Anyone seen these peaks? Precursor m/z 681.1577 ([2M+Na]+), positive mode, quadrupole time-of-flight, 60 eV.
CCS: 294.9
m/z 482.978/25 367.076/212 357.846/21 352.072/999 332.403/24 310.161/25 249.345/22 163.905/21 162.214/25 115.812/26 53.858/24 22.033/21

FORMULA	C16H15N3O3S
PRECURSOR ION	C32H30N6NaO6S2+
